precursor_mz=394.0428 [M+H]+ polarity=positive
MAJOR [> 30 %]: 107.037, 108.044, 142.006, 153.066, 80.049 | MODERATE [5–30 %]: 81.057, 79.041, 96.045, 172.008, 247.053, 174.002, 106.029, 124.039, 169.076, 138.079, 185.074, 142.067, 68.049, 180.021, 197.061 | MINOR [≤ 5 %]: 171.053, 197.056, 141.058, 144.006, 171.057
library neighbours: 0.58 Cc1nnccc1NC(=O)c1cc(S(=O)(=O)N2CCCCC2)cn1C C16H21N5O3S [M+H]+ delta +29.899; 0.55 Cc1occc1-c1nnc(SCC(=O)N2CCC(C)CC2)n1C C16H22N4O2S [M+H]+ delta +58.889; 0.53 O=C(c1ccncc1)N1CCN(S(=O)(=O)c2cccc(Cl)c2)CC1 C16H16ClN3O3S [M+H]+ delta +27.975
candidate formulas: C13H16Cl2F3NO5 (-0.6 ppm), C14H14ClF2N3O4S (-1.6 ppm), C9H11F4N5O6S (-2.8 ppm), C18H8FN5O3S (+5.9 ppm), C14H11N5O7S (-6.1 ppm); 207 CHNOPSFCl formulas within 10 ppm
formula: C14H14ClF2N3O4S
smiles: CNC(=O)c1cc(S(=O)(=O)Nc2ccc(OC(F)F)c(Cl)c2)cn1C
name: 4-{[3-chloro-4-(difluoromethoxy)phenyl]sulfamoyl}-N,1-dimethyl-1H-pyrrole-2-carboxamide
instrument: Bruker timsTOF Pro 2
collision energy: 60 eV
ccs: 178.2
